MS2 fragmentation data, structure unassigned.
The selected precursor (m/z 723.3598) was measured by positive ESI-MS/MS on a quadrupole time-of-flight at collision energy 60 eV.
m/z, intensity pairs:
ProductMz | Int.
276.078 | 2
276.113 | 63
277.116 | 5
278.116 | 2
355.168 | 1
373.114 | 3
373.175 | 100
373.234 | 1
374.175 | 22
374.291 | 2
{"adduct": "[2M+Na]+", "formula": "C19H22N6O", "groups": "alcohol, benzene ring, piperidine, pyrimidine", "smiles": "Cn1cnnc1CC1(O)CCCN(c2ccnc(-c3ccccc3)n2)C1"}
